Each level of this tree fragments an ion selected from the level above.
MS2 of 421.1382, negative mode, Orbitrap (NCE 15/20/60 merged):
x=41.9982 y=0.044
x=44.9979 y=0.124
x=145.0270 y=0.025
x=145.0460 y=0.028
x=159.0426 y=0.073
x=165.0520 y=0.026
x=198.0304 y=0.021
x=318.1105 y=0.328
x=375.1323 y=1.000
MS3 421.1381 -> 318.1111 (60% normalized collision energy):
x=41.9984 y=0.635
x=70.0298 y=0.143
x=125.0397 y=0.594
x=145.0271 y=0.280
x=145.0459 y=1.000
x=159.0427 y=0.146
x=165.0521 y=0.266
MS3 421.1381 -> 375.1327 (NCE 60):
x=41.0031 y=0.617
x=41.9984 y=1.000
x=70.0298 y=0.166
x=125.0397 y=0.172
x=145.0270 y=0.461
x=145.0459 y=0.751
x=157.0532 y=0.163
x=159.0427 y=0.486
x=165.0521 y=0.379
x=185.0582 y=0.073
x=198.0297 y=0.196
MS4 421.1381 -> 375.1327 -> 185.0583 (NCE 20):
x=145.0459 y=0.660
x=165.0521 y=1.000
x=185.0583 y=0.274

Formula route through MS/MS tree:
C21H20F3N2O4- -(C3H5NO3)-> C18H15F3NO-
C21H20F3N2O4- -(CH2O2)-> C20H18F3N2O2- -(C10H10N2O2)-> C10H8F3-
- Which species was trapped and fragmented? [M+HCOO]-
- Give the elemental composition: C20H19F3N2O2
- Annotation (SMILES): CNC(=O)C(NC(=O)C1CC1c1ccc(C(F)(F)F)cc1)c1ccccc1
